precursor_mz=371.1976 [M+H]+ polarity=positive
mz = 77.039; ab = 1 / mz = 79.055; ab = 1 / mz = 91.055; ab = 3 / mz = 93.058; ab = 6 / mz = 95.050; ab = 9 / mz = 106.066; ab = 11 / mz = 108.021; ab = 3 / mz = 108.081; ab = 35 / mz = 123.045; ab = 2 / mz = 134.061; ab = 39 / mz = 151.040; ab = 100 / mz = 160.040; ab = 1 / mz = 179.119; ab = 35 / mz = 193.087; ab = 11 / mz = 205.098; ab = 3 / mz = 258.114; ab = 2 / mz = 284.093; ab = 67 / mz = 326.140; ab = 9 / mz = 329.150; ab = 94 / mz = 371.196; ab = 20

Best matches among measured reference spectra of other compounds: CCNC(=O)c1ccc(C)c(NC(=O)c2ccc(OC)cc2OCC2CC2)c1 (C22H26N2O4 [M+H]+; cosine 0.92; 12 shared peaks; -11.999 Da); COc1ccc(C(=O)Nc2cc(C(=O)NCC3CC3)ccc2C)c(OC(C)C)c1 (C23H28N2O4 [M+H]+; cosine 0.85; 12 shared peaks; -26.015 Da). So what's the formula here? C21H26N2O4. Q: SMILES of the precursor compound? CCNC(=O)c1ccc(C)c(NC(=O)c2ccc(OC)cc2OC(C)C)c1. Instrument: Bruker timsTOF Pro 2. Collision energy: stepped 20/40/60 eV. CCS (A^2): 196.4.
